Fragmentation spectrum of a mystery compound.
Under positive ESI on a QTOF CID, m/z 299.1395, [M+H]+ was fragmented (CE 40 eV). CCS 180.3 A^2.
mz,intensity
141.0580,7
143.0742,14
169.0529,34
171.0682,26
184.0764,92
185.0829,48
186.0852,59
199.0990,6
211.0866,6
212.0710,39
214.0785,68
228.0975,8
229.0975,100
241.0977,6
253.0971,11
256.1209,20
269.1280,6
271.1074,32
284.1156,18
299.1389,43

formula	C17H18N2O3
smiles	N(C(=O)c1cncc(-c2ccc(OC)cc2)c1)C1CCOC1
name	5-(4-methoxyphenyl)-N-[(3R)-oxolan-3-yl]pyridine-3-carboxamide
